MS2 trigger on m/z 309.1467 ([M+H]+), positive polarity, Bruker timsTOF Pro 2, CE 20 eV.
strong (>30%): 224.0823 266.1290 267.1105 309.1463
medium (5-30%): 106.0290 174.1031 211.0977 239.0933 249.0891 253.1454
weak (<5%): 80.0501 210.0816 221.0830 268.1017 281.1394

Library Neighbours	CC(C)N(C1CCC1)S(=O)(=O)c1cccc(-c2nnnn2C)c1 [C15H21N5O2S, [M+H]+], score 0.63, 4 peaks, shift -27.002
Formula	C16H16N6O
Fragments	249.0891 C13H9N6+, 106.0290 C6H4NO+
Smiles	CC(C)n1nnnc1-c1ccccc1NC(=O)c1ccncc1
